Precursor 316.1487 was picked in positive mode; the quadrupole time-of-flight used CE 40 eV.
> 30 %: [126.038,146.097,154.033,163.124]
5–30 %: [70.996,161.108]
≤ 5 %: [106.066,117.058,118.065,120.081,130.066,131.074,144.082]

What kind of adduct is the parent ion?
[M+H]+
Top-ranked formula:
C17H21N3OS
Structure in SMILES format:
CCc1nc(CC(=O)N2CCC(c3ccccn3)CC2)cs1
